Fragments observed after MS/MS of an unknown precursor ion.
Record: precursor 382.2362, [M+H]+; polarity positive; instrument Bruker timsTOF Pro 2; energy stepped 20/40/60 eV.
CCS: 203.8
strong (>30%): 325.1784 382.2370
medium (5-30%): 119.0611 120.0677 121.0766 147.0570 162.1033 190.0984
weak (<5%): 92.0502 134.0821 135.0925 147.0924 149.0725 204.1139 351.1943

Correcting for [M+H]+, the parent compound comes out at 382.2362 - 1.0073 = 381.2289 Da.
Mass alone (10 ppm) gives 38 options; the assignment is C20H27N7O, error +3.2 ppm, RDBE 11.
Fragment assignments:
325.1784 C17H21N6O+, loss of C3H7N
190.0984 C10H12N3O+, loss of C10H16N4
162.1033 C9H12N3+, loss of C11H16N4O
147.0570 C8H7N2O+, loss of C12H21N5
121.0766 C7H9N2+, loss of C13H19N5O
120.0677 C7H8N2+, loss of C13H20N5O
119.0611 C7H7N2+, loss of C13H21N5O
It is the C20H27N7O compound drawn as CN1CCN(c2cc(C(=O)N3CCN(c4nccnc4C)CC3)ccn2)CC1.
